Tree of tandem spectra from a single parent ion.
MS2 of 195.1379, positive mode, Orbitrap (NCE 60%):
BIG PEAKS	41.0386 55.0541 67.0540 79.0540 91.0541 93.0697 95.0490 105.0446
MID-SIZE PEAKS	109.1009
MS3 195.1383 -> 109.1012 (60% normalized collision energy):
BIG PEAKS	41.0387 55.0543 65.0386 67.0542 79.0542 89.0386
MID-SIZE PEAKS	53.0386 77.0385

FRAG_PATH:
C12H19O2+ -(C4H6O2)-> C8H13+
{"adduct": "[M+H-H2O]+", "formula": "C12H20O3", "class": "Organoheterocyclic compounds > Dihydrofurans > Furanones", "smiles": "O1C(=O)C=CC1CCCCCC(C)(C)O", "name": "5-(6-Methyl-6-hydroxyheptyl)furan-2(5H)-one"}
